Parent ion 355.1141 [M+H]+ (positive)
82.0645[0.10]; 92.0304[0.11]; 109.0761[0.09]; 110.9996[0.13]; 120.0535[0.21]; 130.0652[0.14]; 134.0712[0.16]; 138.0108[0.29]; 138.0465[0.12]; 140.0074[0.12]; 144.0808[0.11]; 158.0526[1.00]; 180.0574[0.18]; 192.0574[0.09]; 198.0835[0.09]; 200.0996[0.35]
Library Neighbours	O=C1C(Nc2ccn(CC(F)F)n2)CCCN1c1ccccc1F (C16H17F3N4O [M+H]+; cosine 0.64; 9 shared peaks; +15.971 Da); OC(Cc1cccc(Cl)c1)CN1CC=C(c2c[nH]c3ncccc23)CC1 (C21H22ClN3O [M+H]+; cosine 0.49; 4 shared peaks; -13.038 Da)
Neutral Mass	354.1059
Candidate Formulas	C12H19FN2O9 (-1.8 ppm), C16H17ClF2N4O (+2.6 ppm), C14H13F3N6O2 (+4.6 ppm), C10H22Cl2F2N4O3 (+8.8 ppm); 105 CHNOPSFCl formulas within 10 ppm
Formula	C16H17ClF2N4O
Groups	lactam; benzene ring; pyrazole; aryl chloride
Smiles	O=C1C(Nc2cnn(CC(F)F)c2)CCCN1c1ccccc1Cl
Instrument	Bruker timsTOF Pro 2
Collision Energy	60 eV
Ccs	179.2
